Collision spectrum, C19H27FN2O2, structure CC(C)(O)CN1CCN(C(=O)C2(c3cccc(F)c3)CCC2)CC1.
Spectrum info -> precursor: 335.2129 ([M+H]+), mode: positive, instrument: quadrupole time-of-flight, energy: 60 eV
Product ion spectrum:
intense, over 30%: 109.045, 121.045. moderate, 5 to 30%: 101.039, 129.070, 134.053, 147.061, 149.077. faint, up to 5%: 83.029, 127.054, 128.062, 133.045.
Collision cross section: 181.3
